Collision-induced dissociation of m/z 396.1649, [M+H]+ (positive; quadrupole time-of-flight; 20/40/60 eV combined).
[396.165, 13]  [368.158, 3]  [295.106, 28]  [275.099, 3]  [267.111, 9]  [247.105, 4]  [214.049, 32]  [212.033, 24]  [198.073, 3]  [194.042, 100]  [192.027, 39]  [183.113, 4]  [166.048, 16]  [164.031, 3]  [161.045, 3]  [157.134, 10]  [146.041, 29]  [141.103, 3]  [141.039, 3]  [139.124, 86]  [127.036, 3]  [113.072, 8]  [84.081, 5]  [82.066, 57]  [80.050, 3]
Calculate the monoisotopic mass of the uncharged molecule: 395.1569
Suggest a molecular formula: C18H20F3N5O2
Which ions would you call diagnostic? 84.081 = tetrahydropyridinium (piperidine type)
Functional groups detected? amide, benzene ring, piperidine, trifluoromethyl
Elucidated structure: C1CN(C(=O)c2cn(-c3ccccc3C(F)(F)F)nn2)CCC1N(C)C(C)=O
